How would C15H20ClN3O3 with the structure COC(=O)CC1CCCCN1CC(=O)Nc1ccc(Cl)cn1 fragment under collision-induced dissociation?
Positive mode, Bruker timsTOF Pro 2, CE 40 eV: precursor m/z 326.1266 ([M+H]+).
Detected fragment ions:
* 81.0703 / 6
* 84.0811 / 12
* 96.0815 / 17
* 124.0767 / 53
* 128.1080 / 46
* 138.0924 / 5
* 141.0222 / 14
* 169.0172 / 79
* 170.1185 / 100
* 252.0895 / 8
